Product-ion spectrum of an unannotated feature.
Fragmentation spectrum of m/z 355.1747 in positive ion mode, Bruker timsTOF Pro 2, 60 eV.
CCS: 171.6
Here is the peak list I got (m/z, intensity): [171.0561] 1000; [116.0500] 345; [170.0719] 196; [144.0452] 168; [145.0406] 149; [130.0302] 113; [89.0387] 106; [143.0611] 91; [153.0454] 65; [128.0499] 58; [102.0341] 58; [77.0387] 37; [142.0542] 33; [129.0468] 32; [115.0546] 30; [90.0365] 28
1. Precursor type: [M+H]+
2. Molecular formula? C17H21F3N4O
3. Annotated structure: CCN(CCN(C)CC(F)(F)F)C(=O)c1ccccc1-n1cccn1
